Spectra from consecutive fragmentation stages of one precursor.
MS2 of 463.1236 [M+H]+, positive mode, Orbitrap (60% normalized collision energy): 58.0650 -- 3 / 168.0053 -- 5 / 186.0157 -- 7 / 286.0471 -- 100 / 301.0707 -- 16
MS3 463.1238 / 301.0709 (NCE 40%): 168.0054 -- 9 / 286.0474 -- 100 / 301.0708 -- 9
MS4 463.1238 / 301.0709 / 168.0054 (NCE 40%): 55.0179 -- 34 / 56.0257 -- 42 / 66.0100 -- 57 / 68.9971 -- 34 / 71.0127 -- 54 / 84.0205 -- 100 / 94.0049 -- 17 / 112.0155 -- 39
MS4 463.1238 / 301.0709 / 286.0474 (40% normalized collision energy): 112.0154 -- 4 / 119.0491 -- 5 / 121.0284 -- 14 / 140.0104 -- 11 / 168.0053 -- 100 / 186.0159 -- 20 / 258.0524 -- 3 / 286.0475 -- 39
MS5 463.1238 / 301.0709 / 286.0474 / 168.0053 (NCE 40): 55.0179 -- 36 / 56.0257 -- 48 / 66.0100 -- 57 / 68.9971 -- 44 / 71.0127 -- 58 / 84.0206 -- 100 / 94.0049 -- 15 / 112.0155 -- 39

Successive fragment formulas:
C22H23O11+, minus C6H10O5 gives C16H13O6+, minus CH3 gives C15H10O6+
formula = C22H22O11
name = Homoplantaginin
smiles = COc1c(OC2OC(CO)C(O)C(O)C2O)cc2oc(-c3ccc(O)cc3)cc(=O)c2c1O
